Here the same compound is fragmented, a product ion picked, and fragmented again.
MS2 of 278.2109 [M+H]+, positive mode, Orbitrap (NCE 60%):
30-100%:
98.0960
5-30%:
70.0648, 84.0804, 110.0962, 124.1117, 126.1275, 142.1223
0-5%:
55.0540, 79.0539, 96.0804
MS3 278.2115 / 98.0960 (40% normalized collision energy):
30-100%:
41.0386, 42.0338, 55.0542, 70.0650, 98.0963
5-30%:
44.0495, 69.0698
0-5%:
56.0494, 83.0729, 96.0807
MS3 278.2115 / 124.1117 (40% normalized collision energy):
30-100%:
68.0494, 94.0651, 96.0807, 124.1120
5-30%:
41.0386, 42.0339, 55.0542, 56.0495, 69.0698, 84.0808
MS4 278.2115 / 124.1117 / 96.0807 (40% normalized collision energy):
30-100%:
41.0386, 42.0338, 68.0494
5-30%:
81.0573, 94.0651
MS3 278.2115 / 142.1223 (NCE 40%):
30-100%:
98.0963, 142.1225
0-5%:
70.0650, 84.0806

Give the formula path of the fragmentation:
C17H28NO2+, minus C11H16O2 gives C6H12N+
C17H28NO2+, minus C9H14O2 gives C8H14N+, minus C2H4 gives C6H10N+
C17H28NO2+, minus C9H12O gives C8H16NO+
{"formula": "C17H27NO2", "smiles": "CCCc1ccc(OCC(O)CN2CCCCC2)cc1"}
